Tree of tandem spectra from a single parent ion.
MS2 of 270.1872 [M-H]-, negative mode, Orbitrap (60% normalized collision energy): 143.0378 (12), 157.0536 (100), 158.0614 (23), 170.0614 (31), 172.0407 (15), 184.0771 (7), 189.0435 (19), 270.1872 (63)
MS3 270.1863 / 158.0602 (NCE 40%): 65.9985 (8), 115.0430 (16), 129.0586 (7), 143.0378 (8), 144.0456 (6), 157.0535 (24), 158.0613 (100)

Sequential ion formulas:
C18H24NO-, minus C8H16 gives C10H8NO-
Elemental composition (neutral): C18H25NO
Identity: 2-Nonylquinolin-4(1h)-One
Output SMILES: C(C)CCCCCCCc1cc(=O)c2ccccc2[nH]1
Where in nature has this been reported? Ruta graveolens, Pseudomonas aeruginosa
